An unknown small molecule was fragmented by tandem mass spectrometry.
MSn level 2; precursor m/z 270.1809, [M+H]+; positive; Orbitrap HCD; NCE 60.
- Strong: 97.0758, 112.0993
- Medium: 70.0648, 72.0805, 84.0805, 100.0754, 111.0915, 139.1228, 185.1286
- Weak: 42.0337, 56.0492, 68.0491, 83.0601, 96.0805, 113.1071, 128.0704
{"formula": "C13H23N3O3", "groups": "carboxylic acid; amide; tertiary amine; piperazine", "smiles": "CC(C(=O)O)N1CCN(C(C)C(=O)NC2CC2)CC1", "name": "2-{4-[1-(cyclopropylcarbamoyl)ethyl]piperazin-1-yl}propanoic acid"}
